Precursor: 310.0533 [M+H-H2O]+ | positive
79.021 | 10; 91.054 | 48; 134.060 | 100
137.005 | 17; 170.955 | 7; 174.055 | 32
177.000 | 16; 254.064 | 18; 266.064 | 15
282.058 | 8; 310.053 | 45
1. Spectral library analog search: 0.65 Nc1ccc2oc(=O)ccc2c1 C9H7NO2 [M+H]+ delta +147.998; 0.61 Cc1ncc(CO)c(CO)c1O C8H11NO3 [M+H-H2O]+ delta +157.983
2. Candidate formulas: C17H13NO4S (+0.2 ppm), C8H17Cl2F2N3O4 (+0.5 ppm), C9H15ClFN5O3S (-0.7 ppm); 42 CHNOPSFCl formulas within 5 ppm
3. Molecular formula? C17H13NO4S
4. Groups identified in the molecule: carboxylic acid; benzene ring; pyridine
5. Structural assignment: Cn1c(=O)c(Sc2ccccc2C(=O)O)c(O)c2ccccc21
6. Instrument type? Orbitrap ID-X
7. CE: NCE 30%
